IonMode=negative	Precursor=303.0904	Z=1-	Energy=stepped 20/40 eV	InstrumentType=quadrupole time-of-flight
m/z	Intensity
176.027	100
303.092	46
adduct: [M-H]-
candidate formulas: C16H17ClN2O2 (-0.6 ppm), C9H13F5N4O2 (+6.0 ppm), C17H20OS2 (+7.0 ppm); 54 CHNOPSFCl formulas within 10 ppm
formula: C16H17ClN2O2
name: 1-[(5-chloroquinolin-8-yl)methyl]piperidine-2-carboxylic acid
smiles: O=C(O)C1CCCCN1Cc1ccc(Cl)c2cccnc12
